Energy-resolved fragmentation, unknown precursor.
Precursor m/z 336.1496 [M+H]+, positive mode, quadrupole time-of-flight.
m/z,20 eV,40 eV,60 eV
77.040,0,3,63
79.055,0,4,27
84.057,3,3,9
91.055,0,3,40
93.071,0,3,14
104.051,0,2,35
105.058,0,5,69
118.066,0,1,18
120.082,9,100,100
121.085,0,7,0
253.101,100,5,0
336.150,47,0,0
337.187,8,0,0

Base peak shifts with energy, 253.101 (C12H17N2O2S+) first, then 120.082 (C8H10N+) at the top of the ramp.
Fragment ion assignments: 253.101 C12H17N2O2S+; 120.082 C8H10N+; 118.066 C8H8N+; 105.058 C7H7N+; 104.051 C7H6N+; 91.055 C7H7+; 79.055 C6H7+; 77.040 C6H5+
Which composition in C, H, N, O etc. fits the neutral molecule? C15H21N5O2S
Best-matching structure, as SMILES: CN(C)c1cccc(S(=O)(=O)N2CCCC2c2nncn2C)c1
